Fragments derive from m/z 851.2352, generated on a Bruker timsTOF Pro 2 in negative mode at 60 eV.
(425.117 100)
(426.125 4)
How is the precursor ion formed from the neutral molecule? [2M-H]-
Formula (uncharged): C20H21F3N2O3S
